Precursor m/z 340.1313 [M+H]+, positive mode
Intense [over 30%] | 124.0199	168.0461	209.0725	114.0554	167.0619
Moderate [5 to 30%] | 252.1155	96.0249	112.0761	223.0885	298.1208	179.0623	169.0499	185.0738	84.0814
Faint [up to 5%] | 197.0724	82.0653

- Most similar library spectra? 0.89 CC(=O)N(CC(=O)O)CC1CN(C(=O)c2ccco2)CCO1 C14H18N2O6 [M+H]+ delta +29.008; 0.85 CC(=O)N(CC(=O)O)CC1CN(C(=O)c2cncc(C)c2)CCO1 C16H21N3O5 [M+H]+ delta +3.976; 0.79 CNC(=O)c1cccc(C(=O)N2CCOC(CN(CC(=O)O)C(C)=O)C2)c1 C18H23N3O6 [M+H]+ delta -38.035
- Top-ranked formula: C15H18FN3O5
- From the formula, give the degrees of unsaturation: 8
- Output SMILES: CC(=O)N(CC(=O)O)CC1CN(C(=O)c2cncc(F)c2)CCO1
- Instrument: Bruker timsTOF Pro 2
- Which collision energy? 40 eV
- Collision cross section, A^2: 171.5
